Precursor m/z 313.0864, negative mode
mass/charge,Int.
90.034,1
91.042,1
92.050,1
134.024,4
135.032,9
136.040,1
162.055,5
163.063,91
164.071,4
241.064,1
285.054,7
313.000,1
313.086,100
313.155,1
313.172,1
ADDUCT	[M-H]-
CANDIDATE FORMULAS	C9H14F4N6S (0.0 ppm), C13H18N2O5S (+0.1 ppm), C12H24FO2PS2 (-0.8 ppm), C14H19FN2OS2 (+4.4 ppm), C11H15ClF4N4 (+4.9 ppm); 29 CHNOPSFCl formulas within 5 ppm
FORMULA	C13H18N2O5S
FRAGMENTS	285.054 C11H13N2O5S-; 163.063 C9H9NO2-; 135.032 C7H5NO2-
SMILES	CCOC(=O)c1ccc(NS(=O)(=O)N2CCOCC2)cc1
INSTRUMENT	Orbitrap ID-X
COLLISION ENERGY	merged NCE 20/45/60
